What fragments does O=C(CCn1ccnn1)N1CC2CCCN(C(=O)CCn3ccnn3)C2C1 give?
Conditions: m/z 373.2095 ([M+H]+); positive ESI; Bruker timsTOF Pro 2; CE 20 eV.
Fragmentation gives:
strong (>30%): 304.178 [C15H22N5O2+] 345.204 373.210 [C17H25N8O2+]
medium (5-30%): 124.051 [C5H6N3O+] 207.113 [C11H15N2O2+] 235.144 [C13H19N2O2+] 250.166 [C12H20N5O+] 276.172
